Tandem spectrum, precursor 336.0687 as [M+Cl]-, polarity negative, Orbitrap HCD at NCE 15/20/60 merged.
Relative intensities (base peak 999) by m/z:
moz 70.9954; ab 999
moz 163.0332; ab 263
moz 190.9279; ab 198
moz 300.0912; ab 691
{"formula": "C14H15N5OS", "smiles": "Cc1nc(-n2cccc2)sc1C(=O)NCCn1cccn1", "name": "4-methyl-N-[2-(1H-pyrazol-1-yl)ethyl]-2-(1H-pyrrol-1-yl)-1,3-thiazole-5-carboxamide"}
